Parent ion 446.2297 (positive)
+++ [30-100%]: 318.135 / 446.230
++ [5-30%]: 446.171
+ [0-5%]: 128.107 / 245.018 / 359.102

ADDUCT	[M+H]+
NEUTRAL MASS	445.2226
CANDIDATE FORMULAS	C24H27N7O2 (-0.4 ppm), C29H29F2NO (+1.6 ppm), C19H35F4N3S2 (+3.5 ppm); 61 CHNOPSFCl formulas within 5 ppm
FORMULA	C24H27N7O2
SMILES	Cc1ccc(C)c(-c2cc3c4nnc(CCC(=O)N5CCC(C(N)=O)CC5)n4ccn3n2)c1
INSTRUMENT	Orbitrap ID-X
COLLISION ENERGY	NCE 20
